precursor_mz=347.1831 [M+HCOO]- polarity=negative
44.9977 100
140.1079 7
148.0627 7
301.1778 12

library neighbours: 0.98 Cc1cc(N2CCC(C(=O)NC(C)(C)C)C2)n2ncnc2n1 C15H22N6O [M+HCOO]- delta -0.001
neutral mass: 302.1855
candidate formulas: C15H22N6O (-2.0 ppm), C14H26N2O5 (+2.4 ppm), C17H25F3O (-2.8 ppm), C7H24ClFN10 (-3.0 ppm); 8 CHNOPSFCl formulas within 5 ppm
formula: C15H22N6O
fragments: 301.1778 C15H21N6O-; 148.0627 C6H6N5-; 140.1079 C8H14NO-
groups: amide; pyrrolidine; pyrazole; pyrimidine
smiles: Cn1ncc2c(N3CCC(C(=O)NC(C)(C)C)C3)ncnc21
instrument: Orbitrap ID-X, MSn scans merged into one pseudo-MS2
collision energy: stepped or merged NCE 15/20/40/60
